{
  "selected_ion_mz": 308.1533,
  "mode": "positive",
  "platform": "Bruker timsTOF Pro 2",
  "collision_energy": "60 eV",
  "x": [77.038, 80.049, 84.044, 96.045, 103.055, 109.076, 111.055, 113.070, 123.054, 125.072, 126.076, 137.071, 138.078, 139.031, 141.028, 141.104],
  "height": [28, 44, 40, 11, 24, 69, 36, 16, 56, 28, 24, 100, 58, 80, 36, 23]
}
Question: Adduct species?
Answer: [M+H]+
Question: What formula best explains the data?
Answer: C16H22ClN3O
Question: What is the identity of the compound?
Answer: [(3-chloro-4-methylphenyl)methyl][(3-ethyl-5-methoxy-1-methyl-1H-pyrazol-4-yl)methyl]amine
Question: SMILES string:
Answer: CCc1nn(C)c(OC)c1CNCc1ccc(C)c(Cl)c1
